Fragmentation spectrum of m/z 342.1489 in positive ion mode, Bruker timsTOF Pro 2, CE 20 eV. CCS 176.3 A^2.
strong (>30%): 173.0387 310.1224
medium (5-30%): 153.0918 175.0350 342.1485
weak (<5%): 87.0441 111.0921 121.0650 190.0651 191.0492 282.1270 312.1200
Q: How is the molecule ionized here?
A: [M+H]+
Q: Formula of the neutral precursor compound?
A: C15H23N3O4S
Q: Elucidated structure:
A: O=C(OC)C1C2CCC(C2)C1NS(=O)(=O)c1c(C)nn(C)c1C
Q: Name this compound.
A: methyl 3-(1,3,5-trimethyl-1H-pyrazole-4-sulfonamido)bicyclo[2.2.1]heptane-2-carboxylate
